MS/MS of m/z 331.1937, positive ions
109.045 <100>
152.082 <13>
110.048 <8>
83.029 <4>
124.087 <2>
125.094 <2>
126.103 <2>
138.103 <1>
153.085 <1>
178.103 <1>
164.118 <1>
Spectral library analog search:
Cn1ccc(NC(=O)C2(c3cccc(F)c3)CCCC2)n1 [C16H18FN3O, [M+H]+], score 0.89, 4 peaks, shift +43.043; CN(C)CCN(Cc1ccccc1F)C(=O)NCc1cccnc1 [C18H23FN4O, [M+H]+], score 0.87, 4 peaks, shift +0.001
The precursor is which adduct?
[M+H]+
Neutral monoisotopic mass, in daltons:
330.1856
What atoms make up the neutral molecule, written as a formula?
C18H23FN4O
Main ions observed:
152.082 C7H10N3O+; 109.045 C7H6F+
Predicted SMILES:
Cc1nn(C)c(C)c1NC(=O)CN(Cc1ccc(F)cc1)C1CC1
MS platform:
Bruker timsTOF Pro 2
CE:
40 eV
Collision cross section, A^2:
178.1
